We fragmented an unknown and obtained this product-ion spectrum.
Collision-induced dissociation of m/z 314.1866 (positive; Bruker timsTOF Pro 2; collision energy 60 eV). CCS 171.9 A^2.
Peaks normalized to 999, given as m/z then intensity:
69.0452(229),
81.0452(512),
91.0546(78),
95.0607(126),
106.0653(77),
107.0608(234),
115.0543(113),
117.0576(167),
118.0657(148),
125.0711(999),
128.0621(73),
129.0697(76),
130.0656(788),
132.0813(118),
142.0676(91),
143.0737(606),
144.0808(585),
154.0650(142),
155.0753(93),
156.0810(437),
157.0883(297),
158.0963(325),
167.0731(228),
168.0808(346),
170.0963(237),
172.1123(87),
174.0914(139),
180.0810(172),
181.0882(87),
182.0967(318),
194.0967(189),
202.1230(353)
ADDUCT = [M+H]+
NEUTRAL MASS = 313.1790
PRECURSOR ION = C18H24N3O2+
FRAGMENTS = 143.0737 C10H9N+; 130.0656 C9H8N+; 125.0711 C6H9N2O+
FORMULA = C18H23N3O2
RDBE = 9
GROUPS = alcohol; aniline nitrogen; benzene ring; pyrazole
SMILES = C(C(O)CN1CC2(CCOCC2)c2ccccc21)n1cccn1
